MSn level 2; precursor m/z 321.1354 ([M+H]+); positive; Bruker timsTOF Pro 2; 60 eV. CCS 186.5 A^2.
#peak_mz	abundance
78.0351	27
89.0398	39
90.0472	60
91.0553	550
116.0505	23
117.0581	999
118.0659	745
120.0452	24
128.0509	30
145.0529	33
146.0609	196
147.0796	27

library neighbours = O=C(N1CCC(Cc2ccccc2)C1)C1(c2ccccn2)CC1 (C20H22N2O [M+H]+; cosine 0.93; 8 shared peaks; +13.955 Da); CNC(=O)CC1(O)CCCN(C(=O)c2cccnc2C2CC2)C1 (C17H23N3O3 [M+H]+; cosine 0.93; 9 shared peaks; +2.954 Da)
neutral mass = 320.1273
candidate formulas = C18H16N4O2 (+2.5 ppm), C12H18F2N4O4 (-4.6 ppm), C8H22FN4O6P (+6.3 ppm), C7H22ClFN8OS (-8.9 ppm); 50 CHNOPSFCl formulas within 10 ppm
formula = C18H16N4O2
smiles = Cn1cnc(-c2ccc(OC(=O)c3cccnc3C3CC3)cc2)n1
